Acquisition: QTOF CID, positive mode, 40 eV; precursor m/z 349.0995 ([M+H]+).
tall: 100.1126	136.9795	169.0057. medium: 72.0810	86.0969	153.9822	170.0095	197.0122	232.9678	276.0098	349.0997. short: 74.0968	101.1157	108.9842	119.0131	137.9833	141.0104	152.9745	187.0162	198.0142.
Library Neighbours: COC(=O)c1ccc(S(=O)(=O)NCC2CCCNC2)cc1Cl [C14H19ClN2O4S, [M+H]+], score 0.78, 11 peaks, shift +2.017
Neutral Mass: 348.0911
Candidate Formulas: C13H19ClFN4O2P (+1.2 ppm), C22H17ClO2 (+1.5 ppm), C14H21ClN2O4S (+3.4 ppm), C17H17ClF4O (+5.2 ppm), C15H14ClFN6O (+5.9 ppm); 111 CHNOPSFCl formulas within 10 ppm
Formula: C14H21ClN2O4S
Fragments: 169.0057 C8H6ClO2+, 136.9795 C7H2ClO+, 100.1126 C6H14N+
Groups: ester; methoxy; tertiary amine; sulfonamide; benzene ring; aryl chloride
Smiles: CCN(CC)CCNS(=O)(=O)c1ccc(C(=O)OC)c(Cl)c1
